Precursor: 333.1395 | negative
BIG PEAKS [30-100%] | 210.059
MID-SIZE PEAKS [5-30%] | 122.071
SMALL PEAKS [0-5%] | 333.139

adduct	[M-H]-
candidate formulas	C16H28ClO3P (+0.9 ppm), C16H22N4O2S (+1.3 ppm), C10H25Cl2FN6O (+5.0 ppm); 53 CHNOPSFCl formulas within 10 ppm
formula	C16H22N4O2S
precursor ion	C16H21N4O2S-
rdbe	8
smiles	Cc1nc(C(C)(C)NS(=O)(=O)c2ccc3c(c2)CCCC3)n[nH]1
instrument	Bruker timsTOF Pro 2
collision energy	20 eV
ccs	180.2
